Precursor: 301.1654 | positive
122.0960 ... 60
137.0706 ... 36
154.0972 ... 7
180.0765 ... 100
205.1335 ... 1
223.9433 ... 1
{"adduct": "[M+H]+", "candidate_formulas": "C16H20N4O2 (-1.7 ppm), C11H20F4N4O (+2.7 ppm), C9H17FN10O (+3.5 ppm), C13H26F2O3S (+3.5 ppm); 14 CHNOPSFCl formulas within 5 ppm", "formula": "C16H20N4O2", "smiles": "Cc1ccc(NC(=O)NCCCn2ncccc2=O)c(C)c1", "instrument": "Orbitrap ID-X", "collision_energy": "NCE 20"}
